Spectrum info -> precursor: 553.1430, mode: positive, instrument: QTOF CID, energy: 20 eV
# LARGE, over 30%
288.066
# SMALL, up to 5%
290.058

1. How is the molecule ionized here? [2M+Na]+
2. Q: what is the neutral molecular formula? C13H15NO3S
3. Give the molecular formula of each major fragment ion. 288.066 C13H15NNaO3S+
